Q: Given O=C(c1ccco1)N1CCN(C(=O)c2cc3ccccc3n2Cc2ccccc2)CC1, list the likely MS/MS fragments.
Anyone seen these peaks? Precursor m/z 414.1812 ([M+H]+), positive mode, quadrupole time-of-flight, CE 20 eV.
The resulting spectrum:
          M/Z    I(rel) [%]           Ion
=========================================
      91.0547             4         C7H7+
      95.0132            11       C5H3O2+
     139.0511             4     C6H7N2O2+
     181.0978             3    C9H13N2O2+
     207.0770            21   C10H11N2O3+
     234.0922           100     C16H12NO+
     414.1815             4   C25H24N3O3+
CCS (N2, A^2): 200.4
